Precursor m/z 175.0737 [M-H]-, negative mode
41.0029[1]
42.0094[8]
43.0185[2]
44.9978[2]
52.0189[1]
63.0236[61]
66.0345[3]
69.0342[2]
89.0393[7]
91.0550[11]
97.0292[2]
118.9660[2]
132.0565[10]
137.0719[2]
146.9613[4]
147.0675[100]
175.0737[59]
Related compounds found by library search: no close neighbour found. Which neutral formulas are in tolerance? C7H8N6 (-0.4 ppm), C9H11F3 (-1.8 ppm). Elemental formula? C7H8N6. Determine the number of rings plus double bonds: 7. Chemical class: Azoles / Tetrazoles. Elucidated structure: C1Cc2[nH]nc(-c3nn[nH]n3)c2C1. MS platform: Orbitrap ID-X. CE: NCE 20/30/60 merged.
